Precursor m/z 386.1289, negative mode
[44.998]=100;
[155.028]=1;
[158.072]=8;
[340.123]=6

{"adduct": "[M+HCOO]-", "neutral_mass": "341.1310", "candidate_formulas": "C17H19N5OS (-1.0 ppm), C11H18F3N5O4 (-1.1 ppm), C12H19F4N5S (+2.8 ppm), C13H22ClF2N3O3 (-3.2 ppm), C10H21F5N3O2P (+4.5 ppm); 26 CHNOPSFCl formulas within 5 ppm", "formula": "C17H19N5OS", "fragments": "340.123 C17H18N5OS-", "smiles": "Cc1cc(-c2cccnc2)nn1CCNC(=O)NCc1cccs1", "instrument": "Orbitrap ID-X", "collision_energy": "NCE 20"}
